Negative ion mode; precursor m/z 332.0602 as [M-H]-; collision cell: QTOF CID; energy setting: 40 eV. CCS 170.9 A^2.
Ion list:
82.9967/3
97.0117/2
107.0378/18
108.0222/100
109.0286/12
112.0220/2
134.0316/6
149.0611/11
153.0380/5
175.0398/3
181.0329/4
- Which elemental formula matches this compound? C16H15NO5S
- Any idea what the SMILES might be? CC1Oc2ccccc2OC1C(=O)NCc1ccc(C(=O)O)s1
